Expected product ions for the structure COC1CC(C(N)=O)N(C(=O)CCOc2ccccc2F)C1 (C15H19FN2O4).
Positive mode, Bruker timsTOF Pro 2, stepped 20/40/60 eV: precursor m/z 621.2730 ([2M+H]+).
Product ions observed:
mz_values = [100.076,167.050,266.119,294.114,311.141]
intensity_values = [63,5,100,38,100]
ion = ["C5H10NO+","C9H8FO2+","C14H17FNO3+","C15H17FNO4+","C15H20FN2O4+"]
Collision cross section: 230.0
